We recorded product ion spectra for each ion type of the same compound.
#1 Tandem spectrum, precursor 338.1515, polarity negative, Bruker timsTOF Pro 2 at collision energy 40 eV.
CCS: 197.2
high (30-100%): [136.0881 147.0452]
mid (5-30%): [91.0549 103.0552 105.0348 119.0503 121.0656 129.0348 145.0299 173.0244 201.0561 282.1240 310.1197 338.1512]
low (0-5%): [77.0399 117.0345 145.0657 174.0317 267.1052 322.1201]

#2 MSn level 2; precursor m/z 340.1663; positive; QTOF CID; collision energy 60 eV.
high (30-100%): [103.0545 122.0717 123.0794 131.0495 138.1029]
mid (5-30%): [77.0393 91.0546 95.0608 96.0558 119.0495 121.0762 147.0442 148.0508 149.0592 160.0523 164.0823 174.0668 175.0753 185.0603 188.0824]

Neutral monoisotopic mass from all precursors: 339.1588 from 338.1515 as [M-H]-, 339.1590 from 340.1663 as [M+H]+.
{"formula": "C19H21N3O3", "fragments": "from the [M+H]+ precursor, 138.1029 C7H12N3+, 131.0495 C9H7O+, 123.0794 C8H11O+, 122.0717 C6H8N3+, 103.0545 C8H7+", "smiles": "CC(C)c1ncc(NC(=O)C2CC2c2ccc3c(c2)OCCO3)cn1"}
